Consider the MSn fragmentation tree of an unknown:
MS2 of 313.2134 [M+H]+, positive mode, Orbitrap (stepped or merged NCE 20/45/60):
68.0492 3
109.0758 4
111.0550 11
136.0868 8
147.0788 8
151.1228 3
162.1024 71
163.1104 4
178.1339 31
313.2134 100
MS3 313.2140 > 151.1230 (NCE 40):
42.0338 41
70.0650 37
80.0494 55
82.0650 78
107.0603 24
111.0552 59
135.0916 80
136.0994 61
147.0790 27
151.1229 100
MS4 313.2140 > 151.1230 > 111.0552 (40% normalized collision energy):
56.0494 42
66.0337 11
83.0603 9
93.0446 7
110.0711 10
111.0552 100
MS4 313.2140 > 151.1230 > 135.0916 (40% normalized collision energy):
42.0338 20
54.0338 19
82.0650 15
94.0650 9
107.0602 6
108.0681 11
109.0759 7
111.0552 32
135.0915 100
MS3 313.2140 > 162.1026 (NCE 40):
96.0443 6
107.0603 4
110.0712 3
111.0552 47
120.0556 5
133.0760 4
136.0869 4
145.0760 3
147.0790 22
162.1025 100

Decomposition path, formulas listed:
C17H25N6+ -(C8H13N3)-> C9H12N3+
Which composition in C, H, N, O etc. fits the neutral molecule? C17H24N6. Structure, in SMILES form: Cc1cnc(N2CCN(c3cc(C)nc(C(C)C)n3)CC2)nc1.
